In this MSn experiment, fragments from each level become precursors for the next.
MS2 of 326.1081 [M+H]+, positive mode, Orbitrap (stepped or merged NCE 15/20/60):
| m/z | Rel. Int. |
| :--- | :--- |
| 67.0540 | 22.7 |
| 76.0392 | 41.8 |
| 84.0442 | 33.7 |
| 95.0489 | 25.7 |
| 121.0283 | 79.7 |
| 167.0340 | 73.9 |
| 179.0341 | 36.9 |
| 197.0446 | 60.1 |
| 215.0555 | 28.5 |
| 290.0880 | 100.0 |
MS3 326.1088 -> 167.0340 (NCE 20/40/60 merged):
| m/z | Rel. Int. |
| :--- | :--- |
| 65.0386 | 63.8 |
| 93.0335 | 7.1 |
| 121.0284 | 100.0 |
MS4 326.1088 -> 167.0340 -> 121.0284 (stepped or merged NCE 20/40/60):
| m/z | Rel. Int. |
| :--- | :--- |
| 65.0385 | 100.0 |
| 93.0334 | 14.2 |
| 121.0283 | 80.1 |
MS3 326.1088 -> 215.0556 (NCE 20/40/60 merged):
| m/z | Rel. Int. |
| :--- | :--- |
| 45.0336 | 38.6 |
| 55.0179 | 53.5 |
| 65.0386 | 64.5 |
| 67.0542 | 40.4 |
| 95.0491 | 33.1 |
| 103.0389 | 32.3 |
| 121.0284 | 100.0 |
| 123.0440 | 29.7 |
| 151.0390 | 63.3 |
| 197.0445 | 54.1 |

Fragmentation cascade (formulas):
C11H20NO10+ -(C3H13NO6)-> C8H7O4+ -(CH2O2)-> C7H5O2+
C11H20NO10+ -(C2H9NO4)-> C9H11O6+
Q: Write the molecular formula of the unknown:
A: C11H19NO10
Q: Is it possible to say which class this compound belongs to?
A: Carbohydrates and carbohydrate conjugates
Q: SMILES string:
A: O=C(CO)NC1C(O)CC(O)(C(=O)O)OC1C(O)C(O)CO
Q: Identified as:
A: 3,5-Dideoxy-5-((Hydroxyacetyl)amino)-D-glycero-D-galacto-2-nonulosonic Acid
Q: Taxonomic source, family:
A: Hominidae
